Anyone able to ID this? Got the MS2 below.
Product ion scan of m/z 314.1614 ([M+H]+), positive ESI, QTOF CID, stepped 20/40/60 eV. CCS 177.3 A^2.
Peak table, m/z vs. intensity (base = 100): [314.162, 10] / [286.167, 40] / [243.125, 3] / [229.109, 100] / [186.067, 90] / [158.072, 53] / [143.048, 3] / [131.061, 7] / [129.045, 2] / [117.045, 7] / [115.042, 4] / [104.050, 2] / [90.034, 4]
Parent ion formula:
C16H20N5O2+
Propose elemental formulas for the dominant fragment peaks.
229.109 C12H13N4O+, 186.067 C10H8N3O+, 158.072 C9H8N3+
Q: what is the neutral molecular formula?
C16H19N5O2
RDBE:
10
Molecular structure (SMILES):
Cn1cnc(-c2ccc(C(=O)N3CCNC(=O)C3(C)C)cc2)n1
